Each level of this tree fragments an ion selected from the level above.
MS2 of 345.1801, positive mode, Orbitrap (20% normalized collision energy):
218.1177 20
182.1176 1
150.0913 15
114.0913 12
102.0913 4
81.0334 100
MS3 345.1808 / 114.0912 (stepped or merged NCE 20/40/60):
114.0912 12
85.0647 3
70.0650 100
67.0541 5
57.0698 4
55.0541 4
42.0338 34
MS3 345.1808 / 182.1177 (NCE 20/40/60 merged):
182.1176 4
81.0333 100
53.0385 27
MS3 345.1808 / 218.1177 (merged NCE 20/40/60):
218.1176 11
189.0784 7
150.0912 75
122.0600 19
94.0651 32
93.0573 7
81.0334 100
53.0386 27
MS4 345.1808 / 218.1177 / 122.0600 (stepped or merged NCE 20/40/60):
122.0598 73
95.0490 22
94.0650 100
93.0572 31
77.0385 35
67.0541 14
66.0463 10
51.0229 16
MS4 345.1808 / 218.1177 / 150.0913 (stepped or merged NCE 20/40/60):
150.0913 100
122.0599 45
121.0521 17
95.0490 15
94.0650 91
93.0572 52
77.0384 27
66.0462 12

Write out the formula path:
C19H25N2O4+, minus C13H13NO3 gives C6H12NO+
C19H25N2O4+, minus C9H9NO2 gives C10H16NO2+
C19H25N2O4+, minus C6H9NO2 gives C13H16NO2+, minus C6H8O gives C7H8NO+
C19H25N2O4+, minus C6H9NO2 gives C13H16NO2+, minus C4H4O gives C9H12NO+
State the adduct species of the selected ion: [M+H]+. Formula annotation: C19H24N2O4. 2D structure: CCOc1ccccc1NC(=O)N(Cc1ccco1)C1CCOCC1.
